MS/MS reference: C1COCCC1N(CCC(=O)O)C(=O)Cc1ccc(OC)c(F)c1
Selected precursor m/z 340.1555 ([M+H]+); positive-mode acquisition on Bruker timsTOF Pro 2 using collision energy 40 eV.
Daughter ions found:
strong (>30%): 139.0560 [C8H8FO+]
medium (5-30%): 70.0658 [C4H8N+] 102.0554 [C4H8NO2+] 114.0916 [C6H12NO+] 168.0833 [C9H11FNO+] 174.1139 [C8H16NO3+]
weak (<5%): 67.0555 [C5H7+] 84.0452 [C4H6NO+] 85.0668 [C5H9O+] 90.0561 [C3H8NO2+] 105.0344
CCS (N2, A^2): 176.8
